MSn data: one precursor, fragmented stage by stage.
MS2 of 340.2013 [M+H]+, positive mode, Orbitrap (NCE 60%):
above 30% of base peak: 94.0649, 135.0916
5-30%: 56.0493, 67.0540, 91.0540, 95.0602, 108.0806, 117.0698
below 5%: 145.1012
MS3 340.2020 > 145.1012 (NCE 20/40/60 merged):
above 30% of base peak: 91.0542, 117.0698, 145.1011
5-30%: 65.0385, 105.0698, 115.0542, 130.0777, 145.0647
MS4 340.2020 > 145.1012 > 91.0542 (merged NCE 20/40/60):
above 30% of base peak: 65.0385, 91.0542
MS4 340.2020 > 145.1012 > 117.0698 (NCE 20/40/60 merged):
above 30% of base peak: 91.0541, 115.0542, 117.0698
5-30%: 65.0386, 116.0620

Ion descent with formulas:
C20H26N3O2+ -(C9H13N3O2)-> C11H13+ -(C4H6)-> C7H7+
C20H26N3O2+ -(C9H13N3O2)-> C11H13+ -(C2H4)-> C9H9+
- Based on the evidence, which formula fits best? C20H25N3O2
- What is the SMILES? Cn1nc(C2CC2)cc1CNC(=O)C1CCCOC1c1ccccc1
